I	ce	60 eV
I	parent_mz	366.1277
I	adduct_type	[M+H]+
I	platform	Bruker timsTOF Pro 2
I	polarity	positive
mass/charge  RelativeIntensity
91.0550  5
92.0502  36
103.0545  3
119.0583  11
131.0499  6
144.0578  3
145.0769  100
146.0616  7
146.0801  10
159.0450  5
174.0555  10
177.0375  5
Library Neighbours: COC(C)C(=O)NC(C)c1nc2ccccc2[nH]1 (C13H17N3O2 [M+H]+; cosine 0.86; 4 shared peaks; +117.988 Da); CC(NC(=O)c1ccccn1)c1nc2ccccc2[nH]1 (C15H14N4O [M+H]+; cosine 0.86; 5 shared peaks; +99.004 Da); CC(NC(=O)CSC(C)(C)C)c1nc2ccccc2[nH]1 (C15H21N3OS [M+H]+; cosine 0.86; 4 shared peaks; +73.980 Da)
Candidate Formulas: C20H19N3O2S (+1.7 ppm), C10H17F2N9O2S (+2.8 ppm), C11H18F2N7O3P (+7.5 ppm); 104 CHNOPSFCl formulas within 10 ppm
Formula: C20H19N3O2S
Groups: amide; thioether; benzene ring; furan; imidazole
Smiles: CSCc1c(C(=O)NC(C)c2nc3ccccc3[nH]2)oc2ccccc12
Name: N-[1-(1H-1,3-benzodiazol-2-yl)ethyl]-3-[(methylsulfanyl)methyl]-1-benzofuran-2-carboxamide
